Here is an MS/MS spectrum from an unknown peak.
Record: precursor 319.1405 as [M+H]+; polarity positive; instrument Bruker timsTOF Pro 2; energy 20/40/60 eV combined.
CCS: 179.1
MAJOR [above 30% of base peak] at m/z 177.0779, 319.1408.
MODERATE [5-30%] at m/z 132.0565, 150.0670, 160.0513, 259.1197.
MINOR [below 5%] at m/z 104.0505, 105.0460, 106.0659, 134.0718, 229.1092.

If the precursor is [M+H]+, then M = 319.1405 - 1.0073 = 318.1332 Da.
The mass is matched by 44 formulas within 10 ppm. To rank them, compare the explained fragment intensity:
C15H18N4O4 +1.3 ppm, 100%
C9H19N8O3P +4.6 ppm, 100%
C13H15FN8O -6.5 ppm, 100%
C16H14N8 -2.9 ppm, 95%
Rather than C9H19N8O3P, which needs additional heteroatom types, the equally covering C15H18N4O4 is selected (+1.3 ppm, RDBE 9).
Top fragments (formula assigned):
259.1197 C13H15N4O2+, loss of acetic acid (C2H4O2)
177.0779 C8H9N4O+, loss of C7H10O3
160.0513 C8H6N3O+, loss of C7H13NO3
132.0565 C7H6N3+, loss of C8H13NO4
104.0505 C7H6N+, loss of C8H13N3O4
What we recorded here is 2-(4-{3-methyl-2H-pyrazolo[3,4-b]pyridine-5-amido}oxan-4-yl)acetic acid, with formula C15H18N4O4 and SMILES Cc1[nH]nc2ncc(C(=O)NC3(CC(=O)O)CCOCC3)cc12.
